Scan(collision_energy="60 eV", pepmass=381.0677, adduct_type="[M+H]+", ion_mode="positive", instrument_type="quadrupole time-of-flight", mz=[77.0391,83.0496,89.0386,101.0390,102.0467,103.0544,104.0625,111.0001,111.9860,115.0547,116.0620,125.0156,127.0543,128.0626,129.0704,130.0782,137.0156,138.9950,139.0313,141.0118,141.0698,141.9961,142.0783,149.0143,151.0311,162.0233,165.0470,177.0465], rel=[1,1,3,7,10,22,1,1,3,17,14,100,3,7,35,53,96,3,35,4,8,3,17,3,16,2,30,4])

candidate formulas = C11H16ClF3N2O7 (+1.6 ppm), C17H17ClN2O4S (+1.8 ppm), C20H14Cl2N4 (+2.3 ppm), C15H22ClO5PS (-2.6 ppm), C12H17N2O10P (-4.4 ppm); 190 CHNOPSFCl formulas within 10 ppm
formula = C17H17ClN2O4S
precursor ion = C17H18ClN2O4S+
fragments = 139.0313 C8H8Cl+, 137.0156 C8H6Cl+, 130.0782 C10H10+, 129.0704 C10H9+, 125.0156 C7H6Cl+
diagnostic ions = 125.0156 = chlorobenzyl
groups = carboxylic acid, amide, benzene ring, thiazole, aryl chloride
smiles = O=C(O)c1csc(CNC(=O)C2(c3ccc(Cl)cc3)CCOCC2)n1
